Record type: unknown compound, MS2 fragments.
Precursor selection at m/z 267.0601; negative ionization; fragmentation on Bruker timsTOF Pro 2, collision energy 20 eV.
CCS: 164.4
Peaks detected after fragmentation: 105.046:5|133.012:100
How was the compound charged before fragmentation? [M-H]-. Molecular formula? C15H12N2OS. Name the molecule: N-[(pyridin-3-yl)methyl]-1-benzothiophene-3-carboxamide. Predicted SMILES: O=C(NCc1cccnc1)c1csc2ccccc12.
